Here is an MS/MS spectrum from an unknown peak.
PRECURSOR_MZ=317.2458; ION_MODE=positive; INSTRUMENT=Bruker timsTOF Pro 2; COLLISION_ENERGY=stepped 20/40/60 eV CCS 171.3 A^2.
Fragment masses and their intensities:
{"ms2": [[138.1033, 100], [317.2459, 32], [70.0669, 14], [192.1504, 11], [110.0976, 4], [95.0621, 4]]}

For [M+H]+ the neutral molecule weighs 317.2458 - 1.0073 = 316.2385.
Mass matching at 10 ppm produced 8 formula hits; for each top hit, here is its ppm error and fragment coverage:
C14H29FN6O -0.5 ppm, 81%
C17H28N6 +3.1 ppm, 87%
C21H32O2 -5.4 ppm, 8%
C14H32N6S -7.6 ppm, 79%
Fragment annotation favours C17H28N6, with a +3.1 ppm error and RDBE of 7.
Assigned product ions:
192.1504 C11H18N3+, loss of C6H11N3
138.1033 C7H12N3+, loss of C10H17N3
110.0976 C7H12N+, loss of C10H17N5
95.0621 C5H7N2+, loss of C12H22N4
70.0669 C4H8N+, loss of C13H21N5
Likely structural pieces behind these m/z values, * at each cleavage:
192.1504 *CC1CCCN(C)C1c1ccnn1C
138.1033 *CN(C)CCn1cccn1
110.0976 *CC1CCCN(C)C1*
95.0621 *CCn1cccn1
Result: methyl({[(2R,3S)-1-methyl-2-(1-methyl-1H-pyrazol-5-yl)piperidin-3-yl]methyl})[2-(1H-pyrazol-1-yl)ethyl]amine | C17H28N6 | CN(CCn1cccn1)CC1CCCN(C)C1c1ccnn1C
